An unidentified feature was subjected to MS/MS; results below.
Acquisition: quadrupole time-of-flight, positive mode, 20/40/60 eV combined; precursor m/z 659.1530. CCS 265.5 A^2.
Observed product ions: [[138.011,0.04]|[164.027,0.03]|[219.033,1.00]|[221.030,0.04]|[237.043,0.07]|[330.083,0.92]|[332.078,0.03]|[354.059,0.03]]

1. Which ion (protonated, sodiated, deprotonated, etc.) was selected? [2M+H]+
2. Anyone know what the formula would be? C17H13ClFN3O
3. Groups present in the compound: amide, benzene ring, pyrazole, aryl fluoride, aryl chloride
4. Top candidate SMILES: Cc1c(C(=O)Nc2ccccc2F)n[nH]c1-c1ccc(Cl)cc1
